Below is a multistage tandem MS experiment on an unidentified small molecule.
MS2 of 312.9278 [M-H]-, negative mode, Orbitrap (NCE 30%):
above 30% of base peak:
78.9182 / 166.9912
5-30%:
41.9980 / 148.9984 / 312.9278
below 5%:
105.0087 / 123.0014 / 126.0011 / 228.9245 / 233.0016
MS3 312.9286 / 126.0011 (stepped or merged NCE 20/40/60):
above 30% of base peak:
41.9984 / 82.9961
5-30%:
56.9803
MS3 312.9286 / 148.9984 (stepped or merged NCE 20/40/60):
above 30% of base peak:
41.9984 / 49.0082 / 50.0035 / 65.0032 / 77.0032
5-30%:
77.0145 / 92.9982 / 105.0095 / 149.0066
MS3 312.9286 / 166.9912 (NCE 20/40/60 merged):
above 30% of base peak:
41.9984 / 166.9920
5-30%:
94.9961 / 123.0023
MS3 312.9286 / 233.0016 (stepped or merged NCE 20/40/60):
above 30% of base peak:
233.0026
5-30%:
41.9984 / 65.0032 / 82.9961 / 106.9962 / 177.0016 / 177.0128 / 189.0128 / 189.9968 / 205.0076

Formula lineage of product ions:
C10H6BrN2O3S-, minus C5H2BrNO2 gives C5H4NOS-
C10H6BrN2O3S-, minus C4H5BrS gives C6HN2O3-
C10H6BrN2O3S-, minus C4H3BrO gives C6H3N2O2S-
C10H6BrN2O3S-, minus BrH gives C10H5N2O3S-
FORMULA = C10H7BrN2O3S
SMILES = O=C(NNC(=O)c1cccs1)c1ccc(Br)o1
